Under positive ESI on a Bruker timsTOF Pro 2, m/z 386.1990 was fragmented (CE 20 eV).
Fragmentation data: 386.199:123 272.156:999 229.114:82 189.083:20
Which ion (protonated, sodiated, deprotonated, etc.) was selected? [M+H]+. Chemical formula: C20H24FN5O2. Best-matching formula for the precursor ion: C20H25FN5O2+. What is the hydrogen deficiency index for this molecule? 11. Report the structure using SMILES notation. COCc1noc(CN2Cc3cnn(-c4ccc(F)cc4)c3CC(C)(C)C2)n1.
